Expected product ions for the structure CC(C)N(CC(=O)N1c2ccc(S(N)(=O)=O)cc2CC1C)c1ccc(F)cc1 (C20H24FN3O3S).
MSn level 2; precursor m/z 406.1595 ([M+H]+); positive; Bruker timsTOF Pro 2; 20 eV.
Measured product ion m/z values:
166.103 100 C10H13FN+ / 406.160 79 C20H25FN3O3S+ / 124.057 16 C7H7FN+ / 364.113 8 C17H19FN3O3S+ / 213.070 5
